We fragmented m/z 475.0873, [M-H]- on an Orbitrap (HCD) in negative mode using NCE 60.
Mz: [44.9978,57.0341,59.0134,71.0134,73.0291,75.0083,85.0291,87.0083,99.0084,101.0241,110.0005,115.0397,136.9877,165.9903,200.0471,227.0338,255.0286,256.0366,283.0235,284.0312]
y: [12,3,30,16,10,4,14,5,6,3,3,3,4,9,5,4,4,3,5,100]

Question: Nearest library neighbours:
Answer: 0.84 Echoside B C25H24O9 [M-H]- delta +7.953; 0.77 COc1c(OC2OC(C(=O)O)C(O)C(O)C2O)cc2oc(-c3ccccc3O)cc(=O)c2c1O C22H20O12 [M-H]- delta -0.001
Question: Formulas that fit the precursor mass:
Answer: C17H21ClN4O10 (-0.1 ppm), C16H13FN10O7 (-1.5 ppm), C22H20O12 (-1.9 ppm), C15H26Cl2F4N2O4S (+4.1 ppm), C16H17Cl2F3N10 (-4.4 ppm); 234 CHNOPSFCl formulas within 5 ppm
Question: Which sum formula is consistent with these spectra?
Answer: C22H20O12
Question: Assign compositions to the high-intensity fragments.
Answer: 284.0312 C15H8O6-; 99.0084 C4H3O3-; 87.0083 C3H3O3-; 85.0291 C4H5O2-; 73.0291 C3H5O2-; 71.0134 C3H3O2-; 59.0134 C2H3O2-; 44.9978 CHO2-
